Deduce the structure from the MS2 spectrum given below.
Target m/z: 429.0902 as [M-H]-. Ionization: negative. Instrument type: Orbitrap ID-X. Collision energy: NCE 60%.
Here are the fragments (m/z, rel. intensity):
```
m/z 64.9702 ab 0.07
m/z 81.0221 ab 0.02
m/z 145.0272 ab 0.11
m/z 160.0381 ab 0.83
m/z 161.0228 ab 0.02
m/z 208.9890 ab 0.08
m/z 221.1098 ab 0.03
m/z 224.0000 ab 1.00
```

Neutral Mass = 430.0974
Precursor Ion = C19H17F4N2O3S-
Fragments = 224.0000 C7H5F3NO2S-; 208.9890 C7H4F3O2S-; 145.0272 C7H4F3-
Formula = C19H18F4N2O3S
Smiles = O=C1CC(CNS(=O)(=O)c2cccc(C(F)(F)F)c2)CN1Cc1ccc(F)cc1
